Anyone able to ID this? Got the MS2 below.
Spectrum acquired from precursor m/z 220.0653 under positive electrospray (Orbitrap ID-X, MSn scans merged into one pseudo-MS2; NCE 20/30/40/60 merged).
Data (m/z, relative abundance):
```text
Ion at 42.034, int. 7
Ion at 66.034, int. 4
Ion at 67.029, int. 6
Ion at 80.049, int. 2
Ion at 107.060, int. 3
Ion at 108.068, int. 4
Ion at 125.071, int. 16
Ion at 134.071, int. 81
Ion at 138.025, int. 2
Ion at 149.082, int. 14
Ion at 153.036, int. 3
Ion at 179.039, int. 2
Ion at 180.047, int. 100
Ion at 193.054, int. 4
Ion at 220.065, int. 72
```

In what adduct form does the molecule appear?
[M+H]+
exact_mass_neutral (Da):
219.0579
Formula, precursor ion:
C9H10N5S+
For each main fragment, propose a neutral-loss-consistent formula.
180.047 C7H8N4S+, 149.082 C7H9N4+, 42.034 C2H4N+
What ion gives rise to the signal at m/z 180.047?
C7H8N4S+
The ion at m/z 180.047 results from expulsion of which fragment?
C2H2N
Formula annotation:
C9H9N5S
Unsaturation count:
8
Functional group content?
nitrile; thioether; pyrimidine
Annotation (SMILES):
Cc1cc(C)n2nc(SCC#N)nc2n1
